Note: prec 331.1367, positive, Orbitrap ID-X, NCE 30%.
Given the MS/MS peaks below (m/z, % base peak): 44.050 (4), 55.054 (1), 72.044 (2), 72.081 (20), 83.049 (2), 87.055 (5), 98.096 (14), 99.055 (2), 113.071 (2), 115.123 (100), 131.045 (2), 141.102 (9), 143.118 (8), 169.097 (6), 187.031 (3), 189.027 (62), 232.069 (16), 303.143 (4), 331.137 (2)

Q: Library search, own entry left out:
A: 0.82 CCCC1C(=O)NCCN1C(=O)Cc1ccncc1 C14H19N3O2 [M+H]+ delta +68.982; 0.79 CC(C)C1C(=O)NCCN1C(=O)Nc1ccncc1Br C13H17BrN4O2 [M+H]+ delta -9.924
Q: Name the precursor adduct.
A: [M+H]+
Q: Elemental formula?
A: C14H17F3N4O2
Q: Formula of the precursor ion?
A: C14H18F3N4O2+
Q: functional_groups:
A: lactam, urea, pyridine, piperazine, trifluoromethyl
Q: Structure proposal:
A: CC(C)C1C(=O)NCCN1C(=O)Nc1ccc(C(F)(F)F)nc1
